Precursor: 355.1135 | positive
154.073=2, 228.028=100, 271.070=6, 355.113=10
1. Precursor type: [M+H]+
2. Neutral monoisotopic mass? 354.1052
3. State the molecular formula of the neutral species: C14H13F3N6O2
4. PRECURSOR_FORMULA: C14H14F3N6O2+
5. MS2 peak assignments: 271.070 C12H10F3N2O2+; 228.028 C10H5F3NO2+
6. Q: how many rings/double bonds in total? 10
7. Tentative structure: CC(NC(=O)c1cc2ccc(OC(F)(F)F)cc2[nH]1)c1nnnn1C
8. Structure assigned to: N-[1-(1-methyl-1H-1,2,3,4-tetrazol-5-yl)ethyl]-6-(trifluoromethoxy)-1H-indole-2-carboxamide
9. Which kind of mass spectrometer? Bruker timsTOF Pro 2
10. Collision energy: 20 eV
11. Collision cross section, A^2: 184.1
